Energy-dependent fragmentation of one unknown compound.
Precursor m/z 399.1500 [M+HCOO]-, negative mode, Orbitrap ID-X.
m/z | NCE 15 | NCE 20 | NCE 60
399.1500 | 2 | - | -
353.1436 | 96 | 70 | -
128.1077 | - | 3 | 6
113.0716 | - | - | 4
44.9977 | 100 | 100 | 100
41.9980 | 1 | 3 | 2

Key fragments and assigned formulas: 353.1436 C18H23ClFN2O2-. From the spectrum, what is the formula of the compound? C18H24ClFN2O2. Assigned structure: CN(CC1(O)CCCC1)C(=O)NC1CC(c2ccc(F)c(Cl)c2)C1.
